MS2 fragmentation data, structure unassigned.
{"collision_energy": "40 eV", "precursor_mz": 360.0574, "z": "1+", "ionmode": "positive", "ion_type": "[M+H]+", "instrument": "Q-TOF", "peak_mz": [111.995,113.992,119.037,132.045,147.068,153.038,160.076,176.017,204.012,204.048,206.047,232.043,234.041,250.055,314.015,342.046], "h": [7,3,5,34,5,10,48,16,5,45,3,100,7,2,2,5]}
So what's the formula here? C17H14ClN3O2S. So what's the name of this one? N-(5-chloropyridin-2-yl)-2-(4-ethoxyphenyl)-1,3-thiazole-4-carboxamide. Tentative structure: CCOc1ccc(-c2nc(C(=O)Nc3ccc(Cl)cn3)cs2)cc1.
